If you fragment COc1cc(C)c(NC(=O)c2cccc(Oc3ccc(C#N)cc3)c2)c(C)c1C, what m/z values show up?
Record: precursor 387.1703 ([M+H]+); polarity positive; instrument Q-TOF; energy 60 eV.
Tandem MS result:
77.039 (3), 91.055 (16), 103.054 (2), 104.063 (2), 106.073 (2), 115.055 (9), 117.070 (4), 119.086 (11), 121.089 (2), 134.073 (4), 139.055 (23), 140.050 (46), 149.096 (13), 166.066 (100), 193.053 (5), 194.061 (8), 222.058 (11)
Ion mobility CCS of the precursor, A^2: 206.8
